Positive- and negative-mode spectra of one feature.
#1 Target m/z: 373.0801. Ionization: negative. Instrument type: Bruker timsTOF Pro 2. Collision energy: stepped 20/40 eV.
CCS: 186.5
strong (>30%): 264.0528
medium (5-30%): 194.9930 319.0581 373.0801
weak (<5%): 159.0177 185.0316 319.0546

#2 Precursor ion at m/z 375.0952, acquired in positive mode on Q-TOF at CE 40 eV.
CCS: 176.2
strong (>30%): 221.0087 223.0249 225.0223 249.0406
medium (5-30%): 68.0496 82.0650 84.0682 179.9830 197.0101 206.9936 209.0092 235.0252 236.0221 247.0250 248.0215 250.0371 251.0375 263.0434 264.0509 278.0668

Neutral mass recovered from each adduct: 374.0874 from 373.0801 as [M-H]-, 374.0879 from 375.0952 as [M+H]+.
Question: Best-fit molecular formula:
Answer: C14H14ClF3N6O
Question: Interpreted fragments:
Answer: from the [M-H]- precursor, 264.0528 C10H10ClF3N3-, 194.9930 C6H3ClF3N2-
Question: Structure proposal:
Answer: FC(F)(F)c1cnc(N2CCN(C(=O)Cn3ccnn3)CC2)c(Cl)c1
